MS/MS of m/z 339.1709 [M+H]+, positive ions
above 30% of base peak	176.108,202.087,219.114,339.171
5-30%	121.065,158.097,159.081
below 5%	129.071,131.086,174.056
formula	C20H22N2O3
fragments	219.114 C12H15N2O2+, 202.087 C12H12NO2+, 176.108 C11H14NO+, 159.081 C11H11O+, 158.097 C11H12N+, 131.086 C10H11+, 121.065 C8H9O+
groups	phenol, urea, benzene ring, pyrrolidine
smiles	CC(NC(=O)N1CCC2(C1)OCc1ccccc12)c1cccc(O)c1
instrument	Bruker timsTOF Pro 2
collision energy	20 eV
ccs	186.4
